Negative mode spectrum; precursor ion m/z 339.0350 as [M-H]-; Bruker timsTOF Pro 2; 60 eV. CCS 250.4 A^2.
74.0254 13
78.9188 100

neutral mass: 340.0423
formula: C14H17BrN2O3
fragments: 78.9188 Br-, 74.0254 C2H4NO2-
diagnostic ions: 78.9188 = bromide, 74.0254 = glycinate
smiles: O=C(O)CNC(=O)CN(Cc1cccc(Br)c1)C1CC1
